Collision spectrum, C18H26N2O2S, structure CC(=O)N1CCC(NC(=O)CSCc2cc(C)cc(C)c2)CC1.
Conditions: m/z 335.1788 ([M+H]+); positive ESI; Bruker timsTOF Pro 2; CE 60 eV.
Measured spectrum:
large, > 30 %: [119.086 [C9H11+], 91.055 [C7H7+]]
medium, 5–30 %: [104.063 [C8H8+], 117.071 [C9H9+], 103.055 [C8H7+], 77.040 [C6H5+]]
small, ≤ 5 %: [93.071 [C7H9+], 115.055]
Ion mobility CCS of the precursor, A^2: 177.0
